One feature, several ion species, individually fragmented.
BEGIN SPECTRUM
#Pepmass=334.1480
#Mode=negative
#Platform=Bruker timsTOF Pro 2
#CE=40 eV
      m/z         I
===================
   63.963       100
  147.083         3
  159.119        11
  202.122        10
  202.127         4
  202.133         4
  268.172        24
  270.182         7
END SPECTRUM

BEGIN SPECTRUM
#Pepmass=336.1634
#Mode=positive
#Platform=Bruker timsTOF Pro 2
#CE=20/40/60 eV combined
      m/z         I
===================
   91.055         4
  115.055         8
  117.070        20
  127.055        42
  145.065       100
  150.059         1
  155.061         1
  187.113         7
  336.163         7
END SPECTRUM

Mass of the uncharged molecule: 335.1553 from 334.1480 as [M-H]-; 335.1561 from 336.1634 as [M+H]+.
Provide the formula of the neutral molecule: C18H25NO3S. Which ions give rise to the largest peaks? from the [M+H]+ precursor, 187.113 C13H15O+; 145.065 C10H9O+; 127.055 C10H7+; 117.070 C9H9+; 115.055 C9H7+. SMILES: c1cc(C2CC2C(=O)NCC2CCS(=O)(=O)C2)ccc1C(C)C.
